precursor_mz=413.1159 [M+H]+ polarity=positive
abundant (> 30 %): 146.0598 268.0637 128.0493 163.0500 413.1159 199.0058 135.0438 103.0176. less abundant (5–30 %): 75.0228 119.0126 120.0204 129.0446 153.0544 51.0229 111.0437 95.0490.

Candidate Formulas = C16H21ClN6O3S (+0.5 ppm), C20H22ClFO6 (-0.7 ppm), C15H23Cl2FN4O4 (+1.4 ppm), C21H20N2O5S (-1.6 ppm), C12H20ClF2N8O2P (-4.2 ppm); 116 CHNOPSFCl formulas within 5 ppm
Formula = C21H20N2O5S
Fragments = 268.0637 C12H14NO4S+; 199.0058 C8H7O4S+; 146.0598 C9H8NO+; 135.0438 C8H7O2+; 128.0493 C9H6N+; 119.0126 C7H3O2+; 103.0176 C7H3O+; 75.0228 C6H3+
Rdbe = 13
Smiles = COC(=O)c1ccc(S(=O)(=O)N2CCC(Oc3ccc4ccccc4n3)C2)cc1
Instrument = Orbitrap ID-X, MSn scans merged into one pseudo-MS2
Collision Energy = merged NCE 20/30/40/60
